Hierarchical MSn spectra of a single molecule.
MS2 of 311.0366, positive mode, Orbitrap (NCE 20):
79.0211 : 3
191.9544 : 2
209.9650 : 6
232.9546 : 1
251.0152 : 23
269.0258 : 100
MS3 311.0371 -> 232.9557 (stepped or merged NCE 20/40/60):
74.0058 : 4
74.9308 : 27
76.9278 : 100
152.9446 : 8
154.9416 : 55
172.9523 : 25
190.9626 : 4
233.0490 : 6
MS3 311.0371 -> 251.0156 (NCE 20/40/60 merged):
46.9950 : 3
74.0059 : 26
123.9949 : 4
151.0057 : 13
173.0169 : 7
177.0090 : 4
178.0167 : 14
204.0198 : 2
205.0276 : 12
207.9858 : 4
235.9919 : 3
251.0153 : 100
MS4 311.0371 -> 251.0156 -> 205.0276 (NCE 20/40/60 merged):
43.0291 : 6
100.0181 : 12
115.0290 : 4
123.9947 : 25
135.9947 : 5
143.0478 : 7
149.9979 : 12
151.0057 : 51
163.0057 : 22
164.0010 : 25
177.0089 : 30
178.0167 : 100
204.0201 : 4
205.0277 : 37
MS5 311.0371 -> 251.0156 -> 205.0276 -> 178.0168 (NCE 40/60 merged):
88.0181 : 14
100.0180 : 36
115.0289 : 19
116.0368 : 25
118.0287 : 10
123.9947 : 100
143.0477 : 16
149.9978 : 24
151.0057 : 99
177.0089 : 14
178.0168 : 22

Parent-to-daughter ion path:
C12H12ClN4O2S+ -(C2H10N2O)-> C10H2ClN2OS+
C12H12ClN4O2S+ -(C2H4O2)-> C10H8ClN4S+ -(CH2S)-> C9H6ClN4+ -(CHN)-> C8H5ClN3+
adduct	[M+H]+
formula	C12H11ClN4O2S
smiles	CSc1nc(=O)c(-c2cc(Cl)ccc2NC(C)=O)n[nH]1
